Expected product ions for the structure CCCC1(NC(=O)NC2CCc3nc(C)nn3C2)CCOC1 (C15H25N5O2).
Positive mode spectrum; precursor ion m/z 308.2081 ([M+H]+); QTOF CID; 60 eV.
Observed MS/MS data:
# major [over 30%]
179.094 [C8H11N4O+], 136.088 [C7H10N3+], 97.064 [C6H9O+]
# moderate [5 to 30%]
134.072 [C7H8N3+], 110.072 [C5H8N3+], 98.071 [C4H8N3+], 96.056 [C4H6N3+], 95.061 [C5H7N2+], 78.034 [C5H4N+]
# minor [up to 5%]
153.115 [C7H13N4+], 151.100 [C7H11N4+], 124.088 [C6H10N3+], 121.065 [C8H9O+], 96.045 [C5H6NO+], 84.056 [C3H6N3+]
CCS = 175.9
